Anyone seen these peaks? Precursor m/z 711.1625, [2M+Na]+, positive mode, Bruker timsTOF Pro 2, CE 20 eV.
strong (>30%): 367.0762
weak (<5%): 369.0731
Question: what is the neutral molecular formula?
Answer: C14H20N2O4S2
